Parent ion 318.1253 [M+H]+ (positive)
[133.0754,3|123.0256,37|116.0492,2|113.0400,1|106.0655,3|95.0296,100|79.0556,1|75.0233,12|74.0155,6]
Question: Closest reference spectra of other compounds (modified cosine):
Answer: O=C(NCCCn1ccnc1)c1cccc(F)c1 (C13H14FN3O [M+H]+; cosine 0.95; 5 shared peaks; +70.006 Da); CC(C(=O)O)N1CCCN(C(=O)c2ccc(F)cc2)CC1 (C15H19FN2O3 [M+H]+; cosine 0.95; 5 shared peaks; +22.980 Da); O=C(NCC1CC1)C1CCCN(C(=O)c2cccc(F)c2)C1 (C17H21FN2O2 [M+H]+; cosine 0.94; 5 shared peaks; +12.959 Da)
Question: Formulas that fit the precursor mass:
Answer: C17H20NO3P (-0.2 ppm), C16H16FN3O3 (+1.4 ppm), C11H20ClN7S (-2.9 ppm); 51 CHNOPSFCl formulas within 10 ppm
Question: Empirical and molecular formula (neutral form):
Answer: C16H16FN3O3
Question: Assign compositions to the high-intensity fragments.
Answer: 133.0754 C8H9N2+; 123.0256 C7H4FO+; 95.0296 C6H4F+; 75.0233 C6H3+
Question: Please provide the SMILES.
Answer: O=C(O)c1cn[nH]c1C1CCCCN1C(=O)c1cccc(F)c1
Question: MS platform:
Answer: Bruker timsTOF Pro 2
Question: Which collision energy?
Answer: 60 eV
Question: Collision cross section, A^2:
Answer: 168.8
